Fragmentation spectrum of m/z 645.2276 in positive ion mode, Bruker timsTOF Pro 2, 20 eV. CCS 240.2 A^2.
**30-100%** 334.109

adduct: [2M+Na]+
formula: C15H21NO4S
